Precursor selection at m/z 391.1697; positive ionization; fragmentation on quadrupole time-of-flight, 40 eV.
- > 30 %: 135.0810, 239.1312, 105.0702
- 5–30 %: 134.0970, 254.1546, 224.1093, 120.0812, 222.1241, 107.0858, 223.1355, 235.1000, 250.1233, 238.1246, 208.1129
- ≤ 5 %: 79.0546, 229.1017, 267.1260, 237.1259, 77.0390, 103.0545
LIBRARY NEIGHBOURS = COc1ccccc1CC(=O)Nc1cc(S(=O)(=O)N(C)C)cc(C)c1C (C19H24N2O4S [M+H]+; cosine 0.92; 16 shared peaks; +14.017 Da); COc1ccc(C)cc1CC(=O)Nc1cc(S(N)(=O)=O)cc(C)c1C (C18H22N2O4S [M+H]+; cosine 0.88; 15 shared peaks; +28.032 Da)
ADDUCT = [M+H]+
CANDIDATE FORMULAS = C20H26N2O4S (+2.8 ppm), C10H25ClF2N10S (-4.3 ppm), C22H24F2O4 (-4.7 ppm), C19H29F2O2PS (+7.8 ppm), C20H29F3S2 (-9.9 ppm); 118 CHNOPSFCl formulas within 10 ppm
FORMULA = C20H26N2O4S
DIAGNOSTIC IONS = 77.0390 = phenyl
GROUPS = amide; methoxy; sulfonamide; benzene ring
SMILES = COc1ccc(C)cc1CC(=O)Nc1cc(S(=O)(=O)N(C)C)cc(C)c1C
